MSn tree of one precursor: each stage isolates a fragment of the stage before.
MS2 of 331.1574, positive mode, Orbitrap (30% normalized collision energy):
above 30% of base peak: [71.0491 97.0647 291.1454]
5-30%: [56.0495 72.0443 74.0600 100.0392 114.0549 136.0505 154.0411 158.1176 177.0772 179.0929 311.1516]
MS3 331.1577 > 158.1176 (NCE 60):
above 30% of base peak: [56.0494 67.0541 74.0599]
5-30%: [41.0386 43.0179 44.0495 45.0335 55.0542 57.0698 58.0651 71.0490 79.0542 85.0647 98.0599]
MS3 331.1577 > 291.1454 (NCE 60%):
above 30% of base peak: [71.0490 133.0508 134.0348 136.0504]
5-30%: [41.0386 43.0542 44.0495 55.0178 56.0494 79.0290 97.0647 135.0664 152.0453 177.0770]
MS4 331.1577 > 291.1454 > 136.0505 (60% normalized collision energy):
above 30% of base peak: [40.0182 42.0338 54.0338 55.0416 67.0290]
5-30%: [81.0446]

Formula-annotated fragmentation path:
C14H21F2N4O3+ -(C6H5F2N3O)-> C8H16NO2+
C14H21F2N4O3+ -(F2H2)-> C14H19N4O3+ -(C8H13NO2)-> C6H6N3O+
1. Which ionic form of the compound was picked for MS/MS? [M+H]+
2. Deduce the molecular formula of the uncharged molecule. C14H20F2N4O3
3. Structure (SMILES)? Cn1ncc(NC(=O)N2CCOC(C3CCCO3)C2)c1C(F)F
